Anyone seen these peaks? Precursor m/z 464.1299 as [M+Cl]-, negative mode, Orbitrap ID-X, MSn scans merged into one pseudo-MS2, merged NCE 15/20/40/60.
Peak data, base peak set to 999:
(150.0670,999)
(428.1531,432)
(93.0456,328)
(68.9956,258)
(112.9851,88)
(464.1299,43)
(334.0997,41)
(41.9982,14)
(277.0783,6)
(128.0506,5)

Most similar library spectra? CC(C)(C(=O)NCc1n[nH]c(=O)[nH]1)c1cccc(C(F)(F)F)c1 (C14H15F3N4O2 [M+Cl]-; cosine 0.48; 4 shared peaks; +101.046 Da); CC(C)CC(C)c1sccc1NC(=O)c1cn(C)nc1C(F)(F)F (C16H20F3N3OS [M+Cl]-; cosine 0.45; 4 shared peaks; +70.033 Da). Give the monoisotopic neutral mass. 429.1601. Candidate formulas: C24H20FN5O2 (+0.9 ppm), C17H28N5O4PS (+1.3 ppm), C16H29F6NOS2 (+2.4 ppm), C14H26F3N7OS2 (+2.9 ppm); 85 CHNOPSFCl formulas within 5 ppm. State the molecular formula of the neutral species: C24H20FN5O2. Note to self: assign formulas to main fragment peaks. 428.1531 C24H19FN5O2-, 150.0670 C7H8N3O-, 93.0456 C5H5N2-. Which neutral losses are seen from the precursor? ClH (hydrogen chloride) to 428.1531. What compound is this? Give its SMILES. O=C(Cc1cn(-c2ccccc2)nc1-c1ccc(F)cc1)NCC(=O)Nc1cccnc1. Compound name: 2-[3-(4-fluorophenyl)-1-phenyl-1H-pyrazol-4-yl]-N-{[(pyridin-3-yl)carbamoyl]methyl}acetamide.
